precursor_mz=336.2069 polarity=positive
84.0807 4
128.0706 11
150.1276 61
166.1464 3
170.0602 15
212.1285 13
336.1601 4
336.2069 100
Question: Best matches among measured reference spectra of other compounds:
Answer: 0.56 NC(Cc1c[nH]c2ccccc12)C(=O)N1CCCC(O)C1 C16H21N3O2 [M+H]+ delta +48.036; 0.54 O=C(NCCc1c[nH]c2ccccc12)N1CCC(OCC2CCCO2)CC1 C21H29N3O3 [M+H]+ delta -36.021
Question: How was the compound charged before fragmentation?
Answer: [M+H]+
Question: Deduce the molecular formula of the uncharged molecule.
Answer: C21H25N3O
Question: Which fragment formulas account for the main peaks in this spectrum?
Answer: 170.0602 C11H8NO+, 150.1276 C10H16N+, 84.0807 C5H10N+
Question: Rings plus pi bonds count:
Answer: 11
Question: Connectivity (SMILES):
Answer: Cc1ccnc2ccc(C(=O)N3CC(N4CC5CCCC5C4)C3)cc12
Question: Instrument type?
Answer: Orbitrap ID-X
Question: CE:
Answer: 20% (normalized)
